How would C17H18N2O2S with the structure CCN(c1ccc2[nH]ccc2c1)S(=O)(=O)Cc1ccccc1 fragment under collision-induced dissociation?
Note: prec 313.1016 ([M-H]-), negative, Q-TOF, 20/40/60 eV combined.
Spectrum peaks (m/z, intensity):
medium (5-30%): 155.022 | tall (30-100%): 63.962 [O2S-],155.016 [C7H7O2S-]
Collision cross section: 173.5
